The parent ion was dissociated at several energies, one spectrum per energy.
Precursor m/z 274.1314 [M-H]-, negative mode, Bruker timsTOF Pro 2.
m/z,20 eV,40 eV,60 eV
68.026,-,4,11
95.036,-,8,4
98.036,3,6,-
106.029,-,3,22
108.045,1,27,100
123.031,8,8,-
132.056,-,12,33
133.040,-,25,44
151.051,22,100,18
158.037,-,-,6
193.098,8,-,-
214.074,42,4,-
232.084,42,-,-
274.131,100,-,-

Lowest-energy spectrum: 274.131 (C13H16N5O2-) on top. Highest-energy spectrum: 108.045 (C6H6NO-) on top.
fragments	232.084 C10H10N5O2-, 214.074 C10H8N5O-, 151.051 C7H7N2O2-, 133.040 C7H5N2O-, 108.045 C6H6NO-, 106.029 C6H4NO-, 68.026 C2H2N3-
formula	C13H17N5O2
smiles	C(C)COc1nc(C)ccc1C(=O)NCc1nnc[nH]1
name	6-methyl-2-propoxy-N-[(4H-1,2,4-triazol-3-yl)methyl]pyridine-3-carboxamide
